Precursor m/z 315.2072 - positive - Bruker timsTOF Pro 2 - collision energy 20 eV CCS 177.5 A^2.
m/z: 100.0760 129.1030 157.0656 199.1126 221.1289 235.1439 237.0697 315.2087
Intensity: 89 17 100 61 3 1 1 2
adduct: [M+H]+
neutral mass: 314.1994
fragments: 199.1126 C14H15O+, 157.0656 C11H9O+, 129.1030 C6H13N2O+, 100.0760 C5H10NO+
formula: C19H26N2O2
rdbe: 8
groups: urea; benzene ring
smiles: C(C)(C)N(C)C(=O)NCc1c(OC(C)C)ccc2ccccc12
name: 3-methyl-3-(propan-2-yl)-1-{[2-(propan-2-yloxy)naphthalen-1-yl]methyl}urea
